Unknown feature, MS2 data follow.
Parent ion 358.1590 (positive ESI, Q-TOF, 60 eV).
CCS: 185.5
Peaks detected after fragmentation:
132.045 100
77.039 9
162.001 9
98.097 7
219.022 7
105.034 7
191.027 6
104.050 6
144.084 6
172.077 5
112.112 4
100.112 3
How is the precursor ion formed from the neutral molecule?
[M+H]+
Assign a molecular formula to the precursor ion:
C19H24N3O2S+
Annotation, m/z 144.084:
C7H14NS+
Q: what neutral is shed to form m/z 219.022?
C9H17N
Are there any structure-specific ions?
77.039 = phenyl
Which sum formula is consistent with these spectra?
C19H23N3O2S
Determine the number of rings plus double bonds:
10
Name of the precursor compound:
2-{[2-(3-methylpiperidin-1-yl)-2-oxoethyl]sulfanyl}-3-(prop-2-en-1-yl)-3,4-dihydroquinazolin-4-one
What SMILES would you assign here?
C=CCn1c(SCC(=O)N2CCCC(C)C2)nc2ccccc2c1=O
